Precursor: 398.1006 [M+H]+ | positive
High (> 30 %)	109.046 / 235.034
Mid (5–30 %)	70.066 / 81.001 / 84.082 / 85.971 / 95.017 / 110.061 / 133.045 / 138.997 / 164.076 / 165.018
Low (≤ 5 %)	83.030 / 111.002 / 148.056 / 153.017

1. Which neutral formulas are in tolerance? C17H20FN3O3S2 (+0.8 ppm), C10H18ClFN9O3P (-2.4 ppm), C19H15N3O7 (+5.9 ppm); 176 CHNOPSFCl formulas within 10 ppm
2. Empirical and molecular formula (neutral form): C17H20FN3O3S2
3. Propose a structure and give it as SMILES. CS(=O)(=O)CC1CCCN1C(=O)Nc1ncc(Cc2ccc(F)cc2)s1
4. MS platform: Bruker timsTOF Pro 2
5. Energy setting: 60 eV
6. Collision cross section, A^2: 191.7
